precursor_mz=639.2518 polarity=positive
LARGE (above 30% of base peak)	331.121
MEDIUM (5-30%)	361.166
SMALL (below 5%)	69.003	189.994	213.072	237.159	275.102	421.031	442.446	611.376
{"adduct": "[2M+Na]+", "formula": "C14H20N4O2S", "precursor_ion": "C28H40N8NaO4S2+", "smiles": "CCc1n[nH]c(NS(=O)(=O)c2ccc(C(C)(C)C)cc2)n1", "instrument": "Bruker timsTOF Pro 2", "collision_energy": "20 eV", "ccs": "261.2"}
